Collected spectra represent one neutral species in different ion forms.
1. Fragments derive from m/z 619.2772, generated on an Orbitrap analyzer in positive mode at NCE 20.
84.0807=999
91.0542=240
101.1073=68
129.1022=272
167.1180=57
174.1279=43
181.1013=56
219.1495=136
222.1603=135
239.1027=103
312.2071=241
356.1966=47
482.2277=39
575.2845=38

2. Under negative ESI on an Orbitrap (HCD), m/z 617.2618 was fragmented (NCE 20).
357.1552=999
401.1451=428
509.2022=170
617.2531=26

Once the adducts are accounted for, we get 618.2699 from 619.2772 as [M+H]+; 618.2691 from 617.2618 as [M-H]-.
Q: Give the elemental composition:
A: C33H38N4O8
Q: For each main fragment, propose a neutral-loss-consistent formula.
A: from the [M+H]+ precursor, 312.2071 C19H26N3O+, 219.1495 C13H19N2O+, 129.1022 C6H13N2O+, 91.0542 C7H7+, 84.0807 C5H10N+
Q: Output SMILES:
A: C(=O)(O)C(CCC(=O)NCCCCC(NC(=O)OCc1ccccc1)C(=O)Nc1ccccc1)NC(=O)OCc1ccccc1
